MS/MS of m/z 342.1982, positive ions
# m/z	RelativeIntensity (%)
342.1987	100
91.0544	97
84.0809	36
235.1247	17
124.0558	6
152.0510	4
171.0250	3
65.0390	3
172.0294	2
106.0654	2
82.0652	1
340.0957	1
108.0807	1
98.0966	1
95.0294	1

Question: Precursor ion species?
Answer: [M+H]+
Question: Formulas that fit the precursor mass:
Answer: C14H32ClN3O2S (+1.6 ppm), C20H24FN3O (+1.7 ppm), C10H25F2N9S (-3.7 ppm), C16H30ClF2NO2 (-7.0 ppm), C10H28N7O4P (-9.1 ppm); 30 CHNOPSFCl formulas within 10 ppm
Question: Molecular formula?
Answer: C20H24FN3O
Question: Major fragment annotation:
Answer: 235.1247 C13H16FN2O+, 152.0510 C8H7FNO+, 124.0558 C7H7FN+, 91.0544 C7H7+, 84.0809 C5H10N+
Question: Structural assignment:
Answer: O=C(CCc1cncc(F)c1)N1CCCC(NCc2ccccc2)C1
Question: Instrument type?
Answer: Bruker timsTOF Pro 2
Question: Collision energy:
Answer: stepped 20/40/60 eV
Question: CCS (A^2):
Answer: 173.6
